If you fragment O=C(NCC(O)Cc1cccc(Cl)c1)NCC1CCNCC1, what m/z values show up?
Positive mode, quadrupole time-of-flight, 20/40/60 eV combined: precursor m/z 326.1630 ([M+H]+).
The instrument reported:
high (>30%): m/z 141.103 [C7H13N2O+]
mid (5-30%): m/z 98.097 [C6H12N+] / 125.016 [C7H6Cl+] / 186.069 [C9H13ClNO+]
low (<5%): m/z 326.163 [C16H25ClN3O2+]
